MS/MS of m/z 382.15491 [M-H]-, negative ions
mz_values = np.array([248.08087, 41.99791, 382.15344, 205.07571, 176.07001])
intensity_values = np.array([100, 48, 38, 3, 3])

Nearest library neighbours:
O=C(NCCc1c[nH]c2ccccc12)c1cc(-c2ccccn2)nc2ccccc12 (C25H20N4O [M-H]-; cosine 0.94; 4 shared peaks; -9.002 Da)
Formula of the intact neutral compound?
C24H21N3O2
Which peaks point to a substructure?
41.99791 = cyanate
Rings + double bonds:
16
Functional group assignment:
amide, alcohol, benzene ring, pyridine
Structure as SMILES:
O=C(NC(CO)Cc1ccccc1)c1cc(-c2ccccn2)nc2ccccc12
Instrument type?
Orbitrap ID-X
Which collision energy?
20% (normalized)
